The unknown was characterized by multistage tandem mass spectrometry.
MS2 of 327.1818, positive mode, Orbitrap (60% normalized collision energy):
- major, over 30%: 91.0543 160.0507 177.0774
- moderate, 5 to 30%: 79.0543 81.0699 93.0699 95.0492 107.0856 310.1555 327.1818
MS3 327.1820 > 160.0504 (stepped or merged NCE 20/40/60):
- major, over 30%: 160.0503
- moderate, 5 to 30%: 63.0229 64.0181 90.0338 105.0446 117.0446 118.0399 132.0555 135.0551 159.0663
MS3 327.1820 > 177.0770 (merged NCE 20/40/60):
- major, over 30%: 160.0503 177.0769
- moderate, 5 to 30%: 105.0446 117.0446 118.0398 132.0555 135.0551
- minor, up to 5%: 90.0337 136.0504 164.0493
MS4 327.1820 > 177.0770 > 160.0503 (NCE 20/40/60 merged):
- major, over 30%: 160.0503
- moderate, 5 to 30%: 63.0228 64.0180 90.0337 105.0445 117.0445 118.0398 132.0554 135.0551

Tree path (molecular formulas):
C18H23N4O2+ -(C10H17NO)-> C8H6N3O+
C18H23N4O2+ -(C10H14O)-> C8H9N4O+ -(H3N)-> C8H6N3O+
Adduct: [M+H]+
Formula: C18H22N4O2
Class: Organoheterocyclic compounds > Pyrrolopyridines
Name: Peficitinib
Smiles: NC(=O)c1cnc2[nH]ccc2c1NC1C2CC3CC1CC(O)(C3)C2
